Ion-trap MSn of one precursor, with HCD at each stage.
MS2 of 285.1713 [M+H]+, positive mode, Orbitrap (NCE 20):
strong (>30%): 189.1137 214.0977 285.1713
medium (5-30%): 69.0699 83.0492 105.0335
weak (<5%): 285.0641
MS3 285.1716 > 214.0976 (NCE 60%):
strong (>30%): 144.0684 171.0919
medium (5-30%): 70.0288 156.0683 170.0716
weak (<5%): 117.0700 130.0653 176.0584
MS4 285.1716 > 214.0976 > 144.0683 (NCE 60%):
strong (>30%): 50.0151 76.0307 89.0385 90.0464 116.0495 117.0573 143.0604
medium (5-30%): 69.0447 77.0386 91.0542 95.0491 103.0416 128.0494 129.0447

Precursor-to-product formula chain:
C16H21N4O+ -(C4H9N)-> C12H12N3O+ -(C3H4NO)-> C9H8N2+
- Best-fit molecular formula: C16H20N4O
- Tentative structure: CC(NC(=O)N1CCCC1)c1ccc(-n2ccnc2)cc1
